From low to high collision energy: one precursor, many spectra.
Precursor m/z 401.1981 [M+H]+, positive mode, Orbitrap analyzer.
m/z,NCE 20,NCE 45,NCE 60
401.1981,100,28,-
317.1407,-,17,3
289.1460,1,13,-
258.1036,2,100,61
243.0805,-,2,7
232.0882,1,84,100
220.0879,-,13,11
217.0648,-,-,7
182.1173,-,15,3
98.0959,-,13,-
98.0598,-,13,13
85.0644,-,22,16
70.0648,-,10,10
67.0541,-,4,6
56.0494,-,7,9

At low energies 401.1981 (C21H26FN4O3+) dominates the spectrum; 232.0882 (C12H11FN3O+) does so at high energies.
{"fragments": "317.1407 C16H18FN4O2+; 289.1460 C15H18FN4O+; 258.1036 C14H13FN3O+; 232.0882 C12H11FN3O+; 220.0879 C11H11FN3O+; 182.1173 C10H16NO2+; 98.0959 C6H12N+; 98.0598 C5H8NO+", "formula": "C21H25FN4O3", "smiles": "COc1ccc(-c2ncnc(N3CC(N(C)C(=O)C4CCCCO4)C3)c2F)cc1"}
